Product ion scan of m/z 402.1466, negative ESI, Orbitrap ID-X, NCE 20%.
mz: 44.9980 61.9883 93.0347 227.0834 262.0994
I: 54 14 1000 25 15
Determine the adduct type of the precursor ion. [M+HCOO]-. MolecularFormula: C22H19N3O2. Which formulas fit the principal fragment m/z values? 93.0347 C6H5O-. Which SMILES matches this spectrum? CN(Cc1cc2ccccc2[nH]1)C(=O)c1cnccc1Oc1ccccc1.
